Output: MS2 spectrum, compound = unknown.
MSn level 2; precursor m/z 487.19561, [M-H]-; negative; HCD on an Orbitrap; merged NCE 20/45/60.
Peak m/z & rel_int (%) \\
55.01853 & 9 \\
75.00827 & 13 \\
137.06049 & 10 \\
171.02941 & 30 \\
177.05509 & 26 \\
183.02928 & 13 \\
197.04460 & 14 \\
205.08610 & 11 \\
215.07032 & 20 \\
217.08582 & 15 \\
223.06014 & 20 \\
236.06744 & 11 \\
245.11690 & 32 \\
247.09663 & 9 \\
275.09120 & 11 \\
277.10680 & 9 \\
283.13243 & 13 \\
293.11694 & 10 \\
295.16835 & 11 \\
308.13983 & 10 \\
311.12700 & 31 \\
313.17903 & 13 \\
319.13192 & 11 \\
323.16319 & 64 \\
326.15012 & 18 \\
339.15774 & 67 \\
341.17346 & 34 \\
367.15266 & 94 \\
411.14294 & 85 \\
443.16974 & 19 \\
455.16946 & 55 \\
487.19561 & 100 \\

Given [M-H]-, one obtains M = 487.19561 + 1.0073 = 488.2029 Da.
5 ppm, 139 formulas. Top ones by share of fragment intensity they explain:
C27H33FO5S -0.8 ppm, 100%
C23H24N10O3 -0.8 ppm, 100%
C26H32O9 -3.6 ppm, 100%
Result: C26H32O9 (-3.6 ppm, RDBE 11). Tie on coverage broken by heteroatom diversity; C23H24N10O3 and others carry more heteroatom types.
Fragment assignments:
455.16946 C25H27O8-, loss of methanol (CH4O)
411.14294 C23H23O7-, loss of C3H8O2
367.15266 C22H23O5-, loss of C4H8O4
341.17346 C21H25O4-, loss of C5H6O5
339.15774 C21H23O4-, loss of C5H8O5
323.16319 C21H23O3-, loss of C5H8O6
311.12700 C19H19O4-, loss of C7H12O5
245.11690 C15H17O3-, loss of C11H14O6
171.02941 C7H7O5-, loss of C19H24O4
What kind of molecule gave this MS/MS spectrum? Steroid lactones
These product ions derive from C=C1CC2C3(C)C(=C(O)C(=O)C2(C)C2(C(=O)OC)C(=O)C(C)OC(=O)C12C)C(C)(C)C(=O)CC3O, molecular formula C26H32O9.
